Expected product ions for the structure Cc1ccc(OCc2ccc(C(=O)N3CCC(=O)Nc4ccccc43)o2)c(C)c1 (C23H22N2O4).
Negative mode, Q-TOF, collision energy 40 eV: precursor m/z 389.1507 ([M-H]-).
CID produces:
# mz,height,ion
160.064,1.00,C9H8N2O-
268.085,0.96,C15H12N2O3-
159.057,0.69,C9H7N2O-
117.046,0.28,C7H5N2-
198.044,0.23,C11H6N2O2-
213.067,0.21,C12H9N2O2-
170.062,0.19,C11H8NO-
132.033,0.18,C7H4N2O-
267.078,0.12,C15H11N2O3-
133.040,0.12,C7H5N2O-
226.075,0.12,C13H10N2O2-
240.054,0.11,C13H8N2O3-
173.097,0.08,C12H13O-
211.051,0.08,C12H7N2O2-
187.052,0.06,C10H7N2O2-
183.058,0.05,C11H7N2O-
121.068,0.05,
142.066,0.05,C10H8N-
197.049,0.04,C12H7NO2-
198.055,0.04,C12H8NO2-
